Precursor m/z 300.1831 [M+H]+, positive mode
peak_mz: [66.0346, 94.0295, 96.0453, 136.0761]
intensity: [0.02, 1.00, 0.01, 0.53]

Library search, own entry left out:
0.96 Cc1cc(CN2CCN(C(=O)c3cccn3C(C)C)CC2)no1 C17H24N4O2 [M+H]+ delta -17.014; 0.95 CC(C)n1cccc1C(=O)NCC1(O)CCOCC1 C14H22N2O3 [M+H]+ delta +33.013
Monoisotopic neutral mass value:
299.1746
What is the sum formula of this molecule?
C16H21N5O
Annotation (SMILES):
CC(C)n1cccc1C(=O)N1CCN(c2ncccn2)CC1
Instrument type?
Bruker timsTOF Pro 2
Which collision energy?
40 eV
